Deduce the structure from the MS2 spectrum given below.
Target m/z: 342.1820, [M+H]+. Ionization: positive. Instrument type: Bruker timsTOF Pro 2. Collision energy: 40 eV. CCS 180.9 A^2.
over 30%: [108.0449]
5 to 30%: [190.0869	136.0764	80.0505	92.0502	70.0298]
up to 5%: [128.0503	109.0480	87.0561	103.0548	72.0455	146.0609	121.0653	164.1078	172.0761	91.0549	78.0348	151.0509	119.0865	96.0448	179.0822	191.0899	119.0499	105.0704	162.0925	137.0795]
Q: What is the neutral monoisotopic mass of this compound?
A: 341.1739
Q: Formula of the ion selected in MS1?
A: C19H24N3O3+
Q: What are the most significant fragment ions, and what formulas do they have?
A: 190.0869 C11H12NO2+, 136.0764 C8H10NO+, 108.0449 C6H6NO+, 92.0502 C6H6N+, 80.0505 C5H6N+
Q: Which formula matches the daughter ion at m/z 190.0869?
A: C11H12NO2+
Q: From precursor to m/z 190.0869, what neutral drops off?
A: C8H12N2O
Q: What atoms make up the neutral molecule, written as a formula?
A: C19H23N3O3
Q: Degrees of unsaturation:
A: 10
Q: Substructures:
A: urea, benzene ring, pyridine, morpholine
Q: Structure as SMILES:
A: CCOc1ncccc1CNC(=O)N1CCOCC1c1ccccc1
